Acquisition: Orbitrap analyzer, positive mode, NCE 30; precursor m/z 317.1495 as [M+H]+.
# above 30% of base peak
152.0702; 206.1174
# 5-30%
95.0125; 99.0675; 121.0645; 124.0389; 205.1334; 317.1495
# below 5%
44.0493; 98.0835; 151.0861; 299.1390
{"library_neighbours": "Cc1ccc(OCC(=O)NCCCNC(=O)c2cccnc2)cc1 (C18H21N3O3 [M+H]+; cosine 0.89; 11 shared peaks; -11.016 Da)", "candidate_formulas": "C17H20N2O4 (-0.3 ppm), C13H24F3O3P (+2.2 ppm), C18H21FN2S (+4.0 ppm), C18H16N6 (-4.5 ppm), C10H17FN8O3 (+4.6 ppm); 21 CHNOPSFCl formulas within 5 ppm", "formula": "C17H20N2O4", "precursor_ion": "C17H21N2O4+", "smiles": "Cc1ccccc1OCC(=O)NCCCNC(=O)c1ccco1"}
